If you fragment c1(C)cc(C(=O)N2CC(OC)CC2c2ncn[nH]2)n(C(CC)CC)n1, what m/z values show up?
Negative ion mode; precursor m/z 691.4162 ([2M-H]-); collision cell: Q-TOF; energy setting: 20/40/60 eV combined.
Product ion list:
- short (≤ 5 %): 194.130 [C10H16N3O-]
- medium (5–30 %): 313.179 [C16H21N6O-]
- tall (> 30 %): 345.204 [C17H25N6O2-]
